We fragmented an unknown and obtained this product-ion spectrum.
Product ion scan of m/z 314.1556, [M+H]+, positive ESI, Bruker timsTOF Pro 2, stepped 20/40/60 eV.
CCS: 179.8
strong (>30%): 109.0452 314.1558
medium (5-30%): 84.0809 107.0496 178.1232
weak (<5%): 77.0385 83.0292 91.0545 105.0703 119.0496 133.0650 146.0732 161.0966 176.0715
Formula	C19H20FNO2
Name	2-(3-fluorophenyl)-1-[4-(4-hydroxyphenyl)piperidin-1-yl]ethan-1-one
Smiles	O=C(Cc1cccc(F)c1)N1CCC(c2ccc(O)cc2)CC1
